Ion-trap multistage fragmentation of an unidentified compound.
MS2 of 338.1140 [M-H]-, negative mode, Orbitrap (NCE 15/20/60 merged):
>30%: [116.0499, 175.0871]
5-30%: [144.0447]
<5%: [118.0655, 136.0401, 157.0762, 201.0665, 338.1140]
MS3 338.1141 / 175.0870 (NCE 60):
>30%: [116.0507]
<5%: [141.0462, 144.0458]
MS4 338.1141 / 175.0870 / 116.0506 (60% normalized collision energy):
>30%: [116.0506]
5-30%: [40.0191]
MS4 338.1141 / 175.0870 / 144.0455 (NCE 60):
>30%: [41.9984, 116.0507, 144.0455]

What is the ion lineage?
C18H16N3O4-, minus C8H5NO3 gives C10H11N2O-, minus C2H5NO gives C8H6N-
C18H16N3O4-, minus C8H5NO3 gives C10H11N2O-, minus CH5N gives C9H6NO-
1. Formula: C18H17N3O4
2. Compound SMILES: CNC(=O)C1Cc2ccccc2N1C(=O)Nc1ccc2c(c1)OCO2
